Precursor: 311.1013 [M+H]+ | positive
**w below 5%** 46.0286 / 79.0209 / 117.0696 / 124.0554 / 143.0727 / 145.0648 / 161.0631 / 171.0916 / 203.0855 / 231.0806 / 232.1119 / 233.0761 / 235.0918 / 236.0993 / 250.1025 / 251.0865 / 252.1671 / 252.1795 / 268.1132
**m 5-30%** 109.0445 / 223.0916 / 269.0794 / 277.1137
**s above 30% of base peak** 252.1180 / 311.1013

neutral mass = 310.0940
candidate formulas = C18H15FN2S (+0.1 ppm), C11H15N6O3P (-1.0 ppm), C16H17F2O2P (+1.9 ppm); 30 CHNOPSFCl formulas within 5 ppm
formula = C18H15FN2S
smiles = Fc1ccc(C2NC(=S)NC3=C2CCc2ccccc23)cc1
instrument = Orbitrap ID-X
collision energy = NCE 30
